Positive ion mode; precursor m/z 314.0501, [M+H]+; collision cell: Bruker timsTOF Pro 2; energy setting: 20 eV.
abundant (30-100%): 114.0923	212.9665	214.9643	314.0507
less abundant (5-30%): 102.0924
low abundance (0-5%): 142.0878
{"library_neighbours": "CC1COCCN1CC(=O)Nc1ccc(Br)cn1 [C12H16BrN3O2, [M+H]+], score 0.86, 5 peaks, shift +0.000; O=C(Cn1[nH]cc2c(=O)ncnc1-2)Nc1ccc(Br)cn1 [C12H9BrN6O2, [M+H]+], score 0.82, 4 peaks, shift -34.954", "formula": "C12H16BrN3O2", "fragments": "212.9665 C7H6BrN2O+; 142.0878 C7H12NO2+; 114.0923 C6H12NO+; 102.0924 C5H12NO+", "smiles": "CC1CN(CC(=O)Nc2ccc(Br)cn2)CCO1"}
